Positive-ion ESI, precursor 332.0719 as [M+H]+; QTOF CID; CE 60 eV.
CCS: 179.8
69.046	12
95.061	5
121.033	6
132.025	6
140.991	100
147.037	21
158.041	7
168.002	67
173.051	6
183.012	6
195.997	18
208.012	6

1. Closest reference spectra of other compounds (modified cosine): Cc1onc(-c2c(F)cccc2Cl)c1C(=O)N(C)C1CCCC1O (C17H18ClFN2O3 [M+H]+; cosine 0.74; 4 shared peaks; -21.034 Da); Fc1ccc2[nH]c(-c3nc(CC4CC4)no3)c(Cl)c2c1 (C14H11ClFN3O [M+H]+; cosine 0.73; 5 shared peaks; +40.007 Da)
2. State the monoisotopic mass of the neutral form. 331.0636
3. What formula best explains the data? C15H11ClFN5O
4. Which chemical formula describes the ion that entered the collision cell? C15H12ClFN5O+
5. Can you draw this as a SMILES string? CC(c1noc(-c2[nH]c3ccc(F)cc3c2Cl)n1)n1ccnc1
6. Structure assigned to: 3-chloro-5-fluoro-2-{3-[1-(1H-imidazol-1-yl)ethyl]-1,2,4-oxadiazol-5-yl}-1H-indole
